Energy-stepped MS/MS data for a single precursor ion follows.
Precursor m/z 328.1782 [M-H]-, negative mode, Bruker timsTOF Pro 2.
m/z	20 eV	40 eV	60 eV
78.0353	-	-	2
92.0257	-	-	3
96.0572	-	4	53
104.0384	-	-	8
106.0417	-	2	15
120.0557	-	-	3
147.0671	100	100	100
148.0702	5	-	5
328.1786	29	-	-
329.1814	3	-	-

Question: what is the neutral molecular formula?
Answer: C17H23N5O2
Question: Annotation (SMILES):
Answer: Cc1cc2nccc(NC(=O)NC3(C4CCCCO4)CCC3)n2n1
